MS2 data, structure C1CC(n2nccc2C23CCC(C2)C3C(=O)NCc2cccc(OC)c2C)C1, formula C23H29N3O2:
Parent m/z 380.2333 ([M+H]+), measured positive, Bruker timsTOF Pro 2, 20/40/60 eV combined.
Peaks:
{"mz": [380.2354, 326.1873, 308.1772, 229.1344, 189.1281, 187.1237, 175.0875, 174.1046, 147.0914, 135.0811, 133.0768, 105.0703, 103.0546, 79.0547, 77.0392],
 "I": [100, 15, 6, 5, 8, 4, 14, 2, 5, 41, 25, 26, 4, 4, 4],
 "ion": ["C23H30N3O2+", "C19H24N3O2+", "C19H22N3O+", "C14H17N2O+", "", "C12H15N2+", "C10H11N2O+", "C10H12N3+", "C9H11N2+", "C9H11O+", "C8H9N2+", "C8H9+", "C8H7+", "C6H7+", "C6H5+"]}
Collision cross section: 197.7
